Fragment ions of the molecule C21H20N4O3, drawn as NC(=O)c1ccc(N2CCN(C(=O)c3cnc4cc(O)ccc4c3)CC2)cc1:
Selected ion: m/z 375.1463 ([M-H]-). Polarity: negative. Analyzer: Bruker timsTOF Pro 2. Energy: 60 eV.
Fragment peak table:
+++, above 30% of base peak: 142.030 [C9H4NO-], 143.038 | ++, 5-30%: 172.040 [C10H6NO2-], 211.052 [C12H7N2O2-] | +, below 5%: 114.035 [C8H4N-], 116.027, 157.054, 169.042 [C10H5N2O-], 184.041 [C11H6NO2-], 199.051 [C11H7N2O2-], 213.068 [C12H9N2O2-], 225.067 [C13H9N2O2-], 332.140 [C20H18N3O2-]
Ion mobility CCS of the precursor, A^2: 204.1
